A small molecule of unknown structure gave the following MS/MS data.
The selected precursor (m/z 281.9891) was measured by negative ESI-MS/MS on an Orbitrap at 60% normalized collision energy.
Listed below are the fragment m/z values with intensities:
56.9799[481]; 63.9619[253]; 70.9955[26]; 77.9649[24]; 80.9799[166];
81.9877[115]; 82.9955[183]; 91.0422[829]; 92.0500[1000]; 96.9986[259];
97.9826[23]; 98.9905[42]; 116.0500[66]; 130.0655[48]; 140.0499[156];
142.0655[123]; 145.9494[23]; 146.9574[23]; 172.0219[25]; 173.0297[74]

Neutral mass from [M-H]-: 281.9891 + 1.0073 = 282.9964 Da.
5 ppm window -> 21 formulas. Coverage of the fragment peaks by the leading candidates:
C6H10ClN5O2S2 -0.2 ppm, 88%
C8H7F2NO6S +0.6 ppm, 88%
C16H7Cl2N +2.9 ppm, 52%
C11H9NO4S2 -3.3 ppm, 100%
C11H6FNO5S +4.6 ppm, 61%
Fragment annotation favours C11H9NO4S2, with a -3.3 ppm error and RDBE of 8.
Peak-by-peak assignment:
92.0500 C6H6N-, loss of C5H2O4S2
91.0422 C6H5N-, loss of C5H3O4S2
82.9955 C4H3S-, loss of C7H5NO4S
80.9799 C4HS-, loss of C7H7NO4S
63.9619 O2S-, loss of C11H8NO2S
Structural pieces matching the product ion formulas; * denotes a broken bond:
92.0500 *Nc1ccccc1
91.0422 *Nc1ccccc1
82.9955 *c1csc(*)c1
80.9799 *c1csc(*)c1
The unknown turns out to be 4-(anilinosulfonyl)-2-thiophenecarboxylic acid; its formula is C11H9NO4S2 and its SMILES is O=C(O)c1cc(S(=O)(=O)Nc2ccccc2)cs1.
